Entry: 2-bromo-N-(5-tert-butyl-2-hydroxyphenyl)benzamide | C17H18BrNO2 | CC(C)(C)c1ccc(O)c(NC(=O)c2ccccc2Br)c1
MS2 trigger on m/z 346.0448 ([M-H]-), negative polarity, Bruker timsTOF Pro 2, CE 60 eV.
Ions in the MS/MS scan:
{78.919; 713 "Br-" | 174.056; 1000 "C10H8NO2-" | 190.088; 156 "C11H12NO2-"}
Collision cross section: 178.5
